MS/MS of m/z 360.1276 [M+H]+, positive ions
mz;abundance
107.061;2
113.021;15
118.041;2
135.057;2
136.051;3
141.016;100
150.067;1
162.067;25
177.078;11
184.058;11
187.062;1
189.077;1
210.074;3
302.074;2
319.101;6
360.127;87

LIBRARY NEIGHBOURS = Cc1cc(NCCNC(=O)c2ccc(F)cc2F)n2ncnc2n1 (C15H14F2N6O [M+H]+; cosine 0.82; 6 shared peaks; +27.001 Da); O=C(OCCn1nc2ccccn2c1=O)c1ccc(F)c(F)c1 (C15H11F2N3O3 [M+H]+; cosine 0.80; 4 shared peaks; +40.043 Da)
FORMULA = C17H15F2N5O2
SMILES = Cc1noc2ncnc(N3CCN(C(=O)c4c(F)cccc4F)CC3)c12
INSTRUMENT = Bruker timsTOF Pro 2
COLLISION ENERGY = 20/40/60 eV combined
CCS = 178.4
